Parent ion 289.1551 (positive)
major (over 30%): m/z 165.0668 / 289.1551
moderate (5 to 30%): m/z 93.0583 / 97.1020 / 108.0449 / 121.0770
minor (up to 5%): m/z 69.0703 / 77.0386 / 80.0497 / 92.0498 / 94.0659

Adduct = [M+H]+
Candidate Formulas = C9H20N8OS (-0.9 ppm), C16H20N2O3 (+1.5 ppm), C9H17FN8O2 (+6.8 ppm), C14H17FN6 (-7.1 ppm), C16H23ClF2 (+7.6 ppm); 20 CHNOPSFCl formulas within 10 ppm
Formula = C16H20N2O3
Precursor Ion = C16H21N2O3+
Smiles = Cn1c(=O)oc2cc(NC(=O)C3CCCCCC3)ccc21
Instrument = Bruker timsTOF Pro 2
Collision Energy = stepped 20/40/60 eV
Ccs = 174.3
